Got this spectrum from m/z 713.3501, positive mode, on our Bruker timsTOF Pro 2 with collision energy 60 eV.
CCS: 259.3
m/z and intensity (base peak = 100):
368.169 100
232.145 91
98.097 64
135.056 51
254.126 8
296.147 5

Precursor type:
[2M+Na]+
Monoisotopic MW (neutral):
345.1801
Which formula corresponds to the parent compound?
C17H23N5O3
Substance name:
1-(5-cyclopropyl-1H-pyrazole-3-carbonyl)-2-[5-(methoxymethyl)-1,2,4-oxadiazol-3-yl]azepane
Structure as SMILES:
COCc1nc(C2CCCCCN2C(=O)c2cc(C3CC3)[nH]n2)no1
